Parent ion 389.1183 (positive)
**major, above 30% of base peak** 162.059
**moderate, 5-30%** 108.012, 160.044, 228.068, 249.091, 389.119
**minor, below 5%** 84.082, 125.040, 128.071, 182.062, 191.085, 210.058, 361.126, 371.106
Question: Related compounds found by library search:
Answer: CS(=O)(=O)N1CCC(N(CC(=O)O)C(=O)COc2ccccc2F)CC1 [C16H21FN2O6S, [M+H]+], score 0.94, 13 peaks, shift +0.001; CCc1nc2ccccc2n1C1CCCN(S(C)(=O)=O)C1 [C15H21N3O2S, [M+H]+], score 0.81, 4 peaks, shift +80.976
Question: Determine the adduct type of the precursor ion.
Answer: [M+H]+
Question: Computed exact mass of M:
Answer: 388.1104
Question: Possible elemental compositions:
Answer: C16H21FN2O6S (+1.5 ppm), C9H21F4N4O6P (-6.3 ppm), C17H26ClN2O2PS (-8.0 ppm); 161 CHNOPSFCl formulas within 10 ppm
Question: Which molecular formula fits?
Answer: C16H21FN2O6S
Question: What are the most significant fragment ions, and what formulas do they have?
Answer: 228.068 C10H11FNO4+; 162.059 C6H12NO2S+; 108.012 C2H6NO2S+; 84.082 C5H10N+
Question: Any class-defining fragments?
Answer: 84.082 = tetrahydropyridinium (piperidine type)
Question: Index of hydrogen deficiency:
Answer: 7
Question: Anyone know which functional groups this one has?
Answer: carboxylic acid, amide, sulfonamide, benzene ring, piperidine, aryl fluoride
Question: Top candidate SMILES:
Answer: CS(=O)(=O)N1CCC(N(CC(=O)O)C(=O)COc2ccc(F)cc2)CC1
Question: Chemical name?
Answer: 2-[2-(4-fluorophenoxy)-N-(1-methanesulfonylpiperidin-4-yl)acetamido]acetic acid
Question: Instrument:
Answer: Bruker timsTOF Pro 2
Question: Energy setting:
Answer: 20 eV
Question: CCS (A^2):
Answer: 190.3
